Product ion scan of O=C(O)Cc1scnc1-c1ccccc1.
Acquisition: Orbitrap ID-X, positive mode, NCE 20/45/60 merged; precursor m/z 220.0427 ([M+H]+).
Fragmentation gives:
m/z (Th)	Relative intensity
58.995	2
68.979	3
103.054	6
130.065	3
147.026	67
174.037	27
175.045	6
220.043	100
